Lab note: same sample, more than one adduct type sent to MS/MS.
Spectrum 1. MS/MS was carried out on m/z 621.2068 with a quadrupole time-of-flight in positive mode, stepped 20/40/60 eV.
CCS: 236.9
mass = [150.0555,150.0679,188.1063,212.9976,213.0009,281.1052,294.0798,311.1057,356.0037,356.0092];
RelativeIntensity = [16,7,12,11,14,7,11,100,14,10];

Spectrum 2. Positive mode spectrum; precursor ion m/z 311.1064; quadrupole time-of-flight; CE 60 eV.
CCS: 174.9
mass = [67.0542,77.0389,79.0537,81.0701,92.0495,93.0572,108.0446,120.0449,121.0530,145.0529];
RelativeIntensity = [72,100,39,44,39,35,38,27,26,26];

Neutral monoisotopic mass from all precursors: 310.0998 from 621.2068 as [2M+H]+; 310.0991 from 311.1064 as [M+H]+.
1. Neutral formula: C14H18N2O4S
2. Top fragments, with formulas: from the [2M+H]+ precursor, 311.1057 C14H19N2O4S+, 294.0798 C14H16NO4S+, 212.9976 C7H5N2O4S+, 188.1063 C12H14NO+, 150.0555 C8H8NO2+
3. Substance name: 2-(cyclopent-2-en-1-yl)-N-(2-methoxy-5-sulfamoylphenyl)acetamide
4. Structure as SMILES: COc1ccc(S(N)(=O)=O)cc1NC(=O)CC1C=CCC1
